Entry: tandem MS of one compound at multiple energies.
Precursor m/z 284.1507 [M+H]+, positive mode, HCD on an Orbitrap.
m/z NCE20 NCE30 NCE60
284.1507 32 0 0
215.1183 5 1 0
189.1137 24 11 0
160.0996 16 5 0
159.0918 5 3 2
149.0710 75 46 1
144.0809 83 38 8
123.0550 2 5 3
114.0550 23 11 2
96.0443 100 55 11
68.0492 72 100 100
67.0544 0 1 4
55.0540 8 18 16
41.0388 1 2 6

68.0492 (C4H6N+) becomes the base peak at high energy, while 96.0443 (C5H6NO+) holds that role at low energy.
fragments	189.1137 C10H13N4+; 96.0443 C5H6NO+; 68.0492 C4H6N+
formula	C15H17N5O
smiles	c1cccc(N(C)Cc2cn(Cc3coc(C)n3)nn2)c1
